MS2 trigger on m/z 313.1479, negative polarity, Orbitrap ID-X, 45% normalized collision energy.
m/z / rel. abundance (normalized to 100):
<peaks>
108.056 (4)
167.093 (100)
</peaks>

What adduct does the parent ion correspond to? [M-H]-. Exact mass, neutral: 314.1554. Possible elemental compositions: C19H23ClN2 (+0.6 ppm), C14H28F2OS2 (+0.7 ppm), C14H20F2N4O2 (-0.8 ppm), C10H27N4O3PS (+3.3 ppm); 17 CHNOPSFCl formulas within 5 ppm. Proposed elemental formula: C14H20F2N4O2. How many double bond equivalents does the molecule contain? 6. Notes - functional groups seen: amide; piperidine. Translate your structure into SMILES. O=C(C1CCC(F)(F)CC1)N1CCCC(c2nc(=O)[nH][nH]2)C1.
